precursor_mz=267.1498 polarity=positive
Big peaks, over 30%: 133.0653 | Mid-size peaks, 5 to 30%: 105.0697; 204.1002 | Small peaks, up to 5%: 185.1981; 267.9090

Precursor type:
[M+H]+
Elemental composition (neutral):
C14H19FN2O2
Output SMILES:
Cc1cccc(C(=O)NC(C)C(=O)NCCF)c1C
Proposed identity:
2-[(2,3-dimethylphenyl)formamido]-N-(2-fluoroethyl)propanamide
Instrument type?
Bruker timsTOF Pro 2
Collision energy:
20 eV
Collision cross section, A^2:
228.0
